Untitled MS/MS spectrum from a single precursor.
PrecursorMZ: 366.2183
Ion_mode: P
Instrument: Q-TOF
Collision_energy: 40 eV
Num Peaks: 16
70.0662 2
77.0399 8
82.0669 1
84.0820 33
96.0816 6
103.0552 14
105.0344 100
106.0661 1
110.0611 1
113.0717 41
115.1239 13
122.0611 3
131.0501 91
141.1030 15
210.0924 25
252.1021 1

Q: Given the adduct [M+H]+, what is the neutral mass? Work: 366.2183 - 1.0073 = 365.2110 Da.
Of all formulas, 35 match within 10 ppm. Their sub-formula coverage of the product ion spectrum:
C19H28FN3O3 -1.2 ppm, 92%
C22H27N3O2 +1.9 ppm, 100%
C15H24FN9O +6.1 ppm, 93%
C22H27N3O2 accounts for the largest share of fragment intensity and is selected (+1.9 ppm, RDBE 11).
Taking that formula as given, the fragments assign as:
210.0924 C14H12NO+, loss of C8H16N2O
141.1030 C7H13N2O+, loss of C15H15NO
131.0501 C9H7O+, loss of C13H21N3O
115.1239 C6H15N2+, loss of C16H13NO2
113.0717 C5H9N2O+, loss of C17H19NO
105.0344 C7H5O+, loss of C15H23N3O; benzoyl
103.0552 C8H7+, loss of C14H21N3O2
84.0820 C5H10N+, loss of C17H18N2O2; tetrahydropyridinium (piperidine type)
77.0399 C6H5+, loss of C16H23N3O2; phenyl
Parts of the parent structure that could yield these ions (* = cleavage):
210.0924 *C(NC(=O)c1ccccc1)c1ccccc1
141.1030 *C(=O)N1CCC(NC)CC1
131.0501 *C(=O)CC(*)c1ccccc1
115.1239 *N1CCC(NC)CC1
Result: N-{3-[4-(methylamino)piperidin-1-yl]-3-oxo-1-phenylpropyl}benzamide | C22H27N3O2 | CNC1CCN(C(=O)CC(NC(=O)c2ccccc2)c2ccccc2)CC1
